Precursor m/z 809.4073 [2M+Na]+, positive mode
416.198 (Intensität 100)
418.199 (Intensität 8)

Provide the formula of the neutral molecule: C20H31N3O3S. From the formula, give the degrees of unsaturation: 7. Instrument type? Bruker timsTOF Pro 2. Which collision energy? 40 eV. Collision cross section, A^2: 281.0.
